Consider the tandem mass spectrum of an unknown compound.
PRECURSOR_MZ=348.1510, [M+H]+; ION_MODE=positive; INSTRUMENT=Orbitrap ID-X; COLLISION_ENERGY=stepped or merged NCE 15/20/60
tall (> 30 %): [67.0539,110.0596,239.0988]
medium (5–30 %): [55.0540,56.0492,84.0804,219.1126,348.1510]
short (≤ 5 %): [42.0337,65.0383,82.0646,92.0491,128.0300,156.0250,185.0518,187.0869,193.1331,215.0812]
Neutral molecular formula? C18H19F2N3O2
Can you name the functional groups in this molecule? urea, benzene ring, pyridine, piperidine, aryl fluoride
Output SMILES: Cc1cccc(OC2CCN(C(=O)Nc3c(F)cccc3F)CC2)n1
